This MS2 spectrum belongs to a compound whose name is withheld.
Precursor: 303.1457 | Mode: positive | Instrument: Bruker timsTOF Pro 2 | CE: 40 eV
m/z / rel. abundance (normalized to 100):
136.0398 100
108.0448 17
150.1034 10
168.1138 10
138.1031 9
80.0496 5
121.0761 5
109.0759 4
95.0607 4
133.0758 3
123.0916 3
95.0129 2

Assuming [M+H]+, subtracting the adduct gives 303.1457 - 1.0073 = 302.1384 Da for the neutral.
Searched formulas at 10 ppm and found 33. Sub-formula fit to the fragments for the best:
C15H18N4O3 +1.8 ppm, 100%
C12H19FN4O4 -2.0 ppm, 100%
C13H23N2O4P -3.7 ppm, 100%
Tied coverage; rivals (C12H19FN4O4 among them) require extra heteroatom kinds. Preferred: C15H18N4O3, +1.8 ppm, RDBE 9.
Given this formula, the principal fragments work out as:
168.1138 C8H14N3O+, loss of C7H5NO2
150.1034 C8H12N3+, loss of C7H7NO3
138.1031 C7H12N3+, loss of C8H7NO3
136.0398 C7H6NO2+, loss of C8H13N3O
121.0761 C7H9N2+, loss of C8H10N2O3
108.0448 C6H6NO+, loss of C9H13N3O2
80.0496 C5H6N+, loss of C10H13N3O3
Fragmentation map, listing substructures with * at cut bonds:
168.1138 *NC1CCOC1c1cnn(C)c1
136.0398 *C(=O)c1ccc(O)nc1C
108.0448 *c1ccc(O)nc1C
Record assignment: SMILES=Cc1nc(O)ccc1C(=O)NC1CCOC1c1cnn(C)c1; formula=C15H18N4O3
